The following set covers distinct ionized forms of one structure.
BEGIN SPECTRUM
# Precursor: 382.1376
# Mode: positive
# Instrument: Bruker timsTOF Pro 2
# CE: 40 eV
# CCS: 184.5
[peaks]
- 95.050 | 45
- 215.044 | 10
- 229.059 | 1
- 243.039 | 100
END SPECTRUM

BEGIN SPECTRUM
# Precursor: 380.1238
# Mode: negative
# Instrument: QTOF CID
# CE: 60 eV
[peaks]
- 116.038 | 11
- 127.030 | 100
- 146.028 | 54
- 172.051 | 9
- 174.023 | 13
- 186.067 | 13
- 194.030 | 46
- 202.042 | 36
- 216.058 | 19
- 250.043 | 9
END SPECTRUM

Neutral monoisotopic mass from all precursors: 381.1303 from 382.1376 as [M+H]+; 381.1311 from 380.1238 as [M-H]-.
formula	C18H18F3N3O3
fragments	from the [M-H]- precursor, 194.030 C9H4F2N2O-, 186.067 C10H8N3O-, 174.023 C9H3FN2O-, 172.051 C9H6N3O-, 127.030 C8H3N2-
smiles	FC(F)(F)Cn1c(=O)[nH]c2ccc(C(=O)N(CC)Cc3occc3C)cc21
